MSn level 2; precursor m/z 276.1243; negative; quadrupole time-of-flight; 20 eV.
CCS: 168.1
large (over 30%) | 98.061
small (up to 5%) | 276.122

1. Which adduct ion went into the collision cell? [M-H]-
2. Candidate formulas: C15H19NO4 (+0.6 ppm), C13H21F2NOS (+1.4 ppm), C8H16F5N5 (-3.6 ppm), C13H24FNS2 (-6.7 ppm), C6H18F3N7S (+7.0 ppm); 15 CHNOPSFCl formulas within 10 ppm
3. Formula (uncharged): C15H19NO4
4. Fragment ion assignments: 98.061 C5H8NO-
5. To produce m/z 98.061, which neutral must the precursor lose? C10H10O3
6. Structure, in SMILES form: COc1ccccc1CCN(C)C(=O)C1(C(=O)O)CC1
